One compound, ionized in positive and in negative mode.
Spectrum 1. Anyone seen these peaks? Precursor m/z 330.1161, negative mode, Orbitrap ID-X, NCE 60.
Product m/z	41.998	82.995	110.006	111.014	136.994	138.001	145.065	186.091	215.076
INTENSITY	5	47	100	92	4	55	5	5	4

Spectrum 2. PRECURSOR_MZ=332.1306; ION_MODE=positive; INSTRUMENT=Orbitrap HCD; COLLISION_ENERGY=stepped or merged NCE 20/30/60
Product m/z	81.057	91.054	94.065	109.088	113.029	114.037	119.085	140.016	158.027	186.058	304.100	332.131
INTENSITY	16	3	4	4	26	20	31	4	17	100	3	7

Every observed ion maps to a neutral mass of 331.1234 from 330.1161 as [M-H]-; 331.1233 from 332.1306 as [M+H]+.
Question: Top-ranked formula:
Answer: C18H21NO3S
Question: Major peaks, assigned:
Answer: from the [M+H]+ precursor, 186.058 C8H12NO2S+; 158.027 C6H8NO2S+; 119.085 C9H11+; 114.037 C5H8NS+; 113.029 C5H7NS+
Question: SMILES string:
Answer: c1(C)cc(NC(=O)Cc2ccc(C)c(C)c2)sc1C(=O)OCC
